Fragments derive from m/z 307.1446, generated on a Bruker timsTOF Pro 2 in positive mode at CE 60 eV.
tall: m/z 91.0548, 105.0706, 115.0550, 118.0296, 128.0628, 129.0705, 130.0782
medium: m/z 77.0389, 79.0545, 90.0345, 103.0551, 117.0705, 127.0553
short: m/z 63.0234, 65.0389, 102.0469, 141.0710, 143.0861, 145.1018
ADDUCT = [M+H]+
PRECURSOR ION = C19H19N2O2+
DIAGNOSTIC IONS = 91.0548 = benzyl/tropylium, 77.0389 = phenyl
FORMULA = C19H18N2O2
SMILES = Cc1ccccc1C1CC(NC(=O)c2nccc3occc23)C1
NAME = N-[(1r,3r)-3-(2-methylphenyl)cyclobutyl]furo[3,2-c]pyridine-4-carboxamide
